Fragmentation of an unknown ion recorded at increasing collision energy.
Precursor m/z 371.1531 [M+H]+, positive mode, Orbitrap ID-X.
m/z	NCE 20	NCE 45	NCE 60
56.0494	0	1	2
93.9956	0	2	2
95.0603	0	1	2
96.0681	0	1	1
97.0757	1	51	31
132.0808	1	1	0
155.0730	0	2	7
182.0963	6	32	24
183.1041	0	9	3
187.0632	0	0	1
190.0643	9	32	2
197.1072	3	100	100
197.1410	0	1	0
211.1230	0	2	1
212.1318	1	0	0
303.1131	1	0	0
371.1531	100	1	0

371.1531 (C19H23N4O2S+) is most intense at low collision energy but is overtaken by 197.1072 (C13H13N2+) at high collision energy.
- Exercise: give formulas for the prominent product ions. 197.1072 C13H13N2+; 190.0643 C6H12N3O2S+; 182.0963 C13H12N+; 97.0757 C5H9N2+
- Which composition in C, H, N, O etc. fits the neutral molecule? C19H22N4O2S
- Enter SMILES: Cc1cnn(C)c1S(=O)(=O)N(C)C(C)c1cccc(-c2ccncc2)c1
